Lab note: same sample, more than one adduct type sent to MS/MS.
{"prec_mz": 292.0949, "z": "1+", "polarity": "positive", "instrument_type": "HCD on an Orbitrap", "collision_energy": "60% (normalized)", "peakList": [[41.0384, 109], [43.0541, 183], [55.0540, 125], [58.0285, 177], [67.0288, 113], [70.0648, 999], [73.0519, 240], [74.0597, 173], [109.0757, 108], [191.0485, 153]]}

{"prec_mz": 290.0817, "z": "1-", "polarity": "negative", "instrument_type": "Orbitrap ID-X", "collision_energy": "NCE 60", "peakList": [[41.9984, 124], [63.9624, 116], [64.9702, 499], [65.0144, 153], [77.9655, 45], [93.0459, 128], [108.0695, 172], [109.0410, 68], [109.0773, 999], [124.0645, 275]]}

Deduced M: 291.0876 from 292.0949 as [M+H]+, 291.0890 from 290.0817 as [M-H]-.
{"formula": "C10H17N3O5S", "fragments": "from the [M+H]+ precursor, 74.0597 C3H8NO+; 73.0519 C3H7NO+; 67.0288 C3H3N2+; 58.0285 C2H4NO+; 43.0541 C3H7+", "smiles": "COCC(NS(=O)(=O)c1cnc(C(C)C)[nH]1)C(=O)O"}
